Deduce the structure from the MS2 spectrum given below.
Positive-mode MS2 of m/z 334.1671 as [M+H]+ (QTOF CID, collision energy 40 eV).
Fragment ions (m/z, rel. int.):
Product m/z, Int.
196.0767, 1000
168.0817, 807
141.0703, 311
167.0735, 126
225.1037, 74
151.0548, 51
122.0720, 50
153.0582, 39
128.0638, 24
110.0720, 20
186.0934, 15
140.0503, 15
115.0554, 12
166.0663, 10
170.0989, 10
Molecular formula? C19H19N5O. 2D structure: Cc1nc(-c2ccccc2)ccc1C(=O)NCc1nnc2n1CCC2.
